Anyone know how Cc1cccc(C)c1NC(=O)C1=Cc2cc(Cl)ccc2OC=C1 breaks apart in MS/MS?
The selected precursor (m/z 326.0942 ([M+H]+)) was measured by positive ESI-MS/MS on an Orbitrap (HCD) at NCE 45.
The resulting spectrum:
> <58.0649, 2>
> <74.0961, 2>
> <122.0961, 18> C8H12N+
> <149.0151, 3> C9H6Cl+
> <177.0101, 9> C10H6ClO+
> <190.0975, 4>
> <204.1133, 4>
> <205.0051, 100> C11H6ClO2+
